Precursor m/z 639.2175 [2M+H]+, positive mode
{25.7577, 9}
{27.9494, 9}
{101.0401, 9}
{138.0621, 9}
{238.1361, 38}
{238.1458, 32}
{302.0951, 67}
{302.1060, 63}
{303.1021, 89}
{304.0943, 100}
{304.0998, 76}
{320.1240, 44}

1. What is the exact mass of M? 319.1054
2. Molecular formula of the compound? C14H19F2NO3S
3. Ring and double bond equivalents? 5
4. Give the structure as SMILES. O=S(=O)(Cc1ccc(C(F)F)cc1)NCC1CCCC1O
5. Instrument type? Bruker timsTOF Pro 2
6. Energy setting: 20/40/60 eV combined
7. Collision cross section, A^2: 225.8
